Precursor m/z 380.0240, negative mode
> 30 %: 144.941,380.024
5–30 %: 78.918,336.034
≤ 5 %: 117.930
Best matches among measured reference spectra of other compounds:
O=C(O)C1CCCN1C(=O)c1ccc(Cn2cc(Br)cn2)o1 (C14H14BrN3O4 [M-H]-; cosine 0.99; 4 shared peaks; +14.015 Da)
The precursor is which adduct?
[M-H]-
Proposed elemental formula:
C15H16BrN3O4
Precursor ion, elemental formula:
C15H15BrN3O4-
What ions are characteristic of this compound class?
78.918 = bromide
Best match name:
1-{5-[(4-bromo-1H-pyrazol-1-yl)methyl]furan-2-carbonyl}piperidine-2-carboxylic acid
Enter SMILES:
O=C(O)C1CCCCN1C(=O)c1ccc(Cn2cc(Br)cn2)o1
MS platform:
Bruker timsTOF Pro 2
Collision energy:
20/40/60 eV combined
Collision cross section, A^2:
187.8
